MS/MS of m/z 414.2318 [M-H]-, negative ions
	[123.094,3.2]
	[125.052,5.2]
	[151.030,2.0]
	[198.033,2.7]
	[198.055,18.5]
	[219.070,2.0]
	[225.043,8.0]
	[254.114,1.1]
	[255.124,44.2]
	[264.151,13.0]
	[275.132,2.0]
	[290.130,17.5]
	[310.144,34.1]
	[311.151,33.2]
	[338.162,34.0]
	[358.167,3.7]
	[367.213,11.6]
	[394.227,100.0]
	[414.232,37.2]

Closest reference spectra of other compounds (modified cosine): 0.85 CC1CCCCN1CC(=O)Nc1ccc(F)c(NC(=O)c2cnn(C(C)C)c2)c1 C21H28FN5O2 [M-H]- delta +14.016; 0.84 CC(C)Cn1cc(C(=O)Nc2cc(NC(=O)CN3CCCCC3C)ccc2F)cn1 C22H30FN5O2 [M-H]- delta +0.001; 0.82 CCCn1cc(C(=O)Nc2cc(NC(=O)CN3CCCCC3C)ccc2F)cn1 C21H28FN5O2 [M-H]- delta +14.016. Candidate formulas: C22H30FN5O2 (+1.7 ppm), C25H29N5O (+4.5 ppm), C18H36ClF2N3O3 (-5.4 ppm), C19H36F3NO3S (+5.5 ppm), C17H33N7O3S (+6.1 ppm); 60 CHNOPSFCl formulas within 10 ppm. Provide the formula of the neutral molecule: C22H30FN5O2. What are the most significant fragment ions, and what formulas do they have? 394.227 C22H28N5O2-, 367.213 C21H27N4O2-, 338.162 C18H20N5O2-, 311.151 C17H19N4O2-, 290.130 C15H17FN3O2-, 255.124 C14H15N4O-, 225.043 C11H5N4O2-, 125.052 C6H6FN2-. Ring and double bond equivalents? 10. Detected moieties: amide, tertiary amine, benzene ring, piperidine, pyrazole, aryl fluoride. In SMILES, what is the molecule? CC1CCCCN1CC(=O)Nc1ccc(F)c(NC(=O)c2cnn(C(C)(C)C)c2)c1. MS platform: Bruker timsTOF Pro 2. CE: 40 eV. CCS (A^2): 200.6.
